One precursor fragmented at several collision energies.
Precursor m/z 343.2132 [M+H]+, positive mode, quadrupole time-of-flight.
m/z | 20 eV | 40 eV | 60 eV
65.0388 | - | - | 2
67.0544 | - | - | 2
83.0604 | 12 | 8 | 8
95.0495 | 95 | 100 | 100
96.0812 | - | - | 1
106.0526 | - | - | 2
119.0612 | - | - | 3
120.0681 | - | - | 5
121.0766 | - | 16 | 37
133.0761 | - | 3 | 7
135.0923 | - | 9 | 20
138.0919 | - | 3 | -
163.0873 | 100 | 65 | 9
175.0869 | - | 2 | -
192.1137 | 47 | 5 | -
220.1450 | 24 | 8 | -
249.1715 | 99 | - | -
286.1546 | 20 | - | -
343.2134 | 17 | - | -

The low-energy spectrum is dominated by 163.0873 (C9H11N2O+), the high-energy spectrum by 95.0495 (C6H7O+).
Which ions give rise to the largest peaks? 286.1546 C16H20N3O2+, 249.1715 C13H21N4O+, 220.1450 C12H18N3O+, 192.1137 C10H14N3O+, 163.0873 C9H11N2O+, 135.0923 C8H11N2+, 121.0766 C7H9N2+, 95.0495 C6H7O+. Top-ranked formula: C19H26N4O2. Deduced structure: Cc1ccc(CNCC2CCC(=O)N(C3CC3)C2c2nccn2C)o1.
